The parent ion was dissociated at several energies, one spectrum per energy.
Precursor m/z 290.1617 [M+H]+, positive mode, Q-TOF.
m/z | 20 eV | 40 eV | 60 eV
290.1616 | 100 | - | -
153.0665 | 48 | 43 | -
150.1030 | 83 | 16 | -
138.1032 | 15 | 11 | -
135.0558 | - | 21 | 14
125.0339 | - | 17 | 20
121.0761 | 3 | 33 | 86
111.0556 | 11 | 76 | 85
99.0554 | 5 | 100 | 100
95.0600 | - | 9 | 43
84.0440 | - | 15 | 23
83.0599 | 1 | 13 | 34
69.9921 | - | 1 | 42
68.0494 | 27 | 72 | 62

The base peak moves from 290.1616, C14H20N5O2+, at the lowest energy to 99.0554, C4H7N2O+, at the highest.
{"fragments": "153.0665 C7H9N2O2+; 150.1030 C8H12N3+; 138.1032 C7H12N3+; 135.0558 C7H7N2O+; 125.0339 C5H5N2O2+; 121.0761 C7H9N2+; 111.0556 C5H7N2O+; 99.0554 C4H7N2O+", "formula": "C14H19N5O2", "name": "N-(5-methyl-1,2-oxazol-3-yl)-3-[3-(4-methyl-1H-pyrazol-1-yl)azetidin-1-yl]propanamide", "smiles": "n1oc(C)cc1NC(=O)CCN1CC(n2cc(C)cn2)C1"}
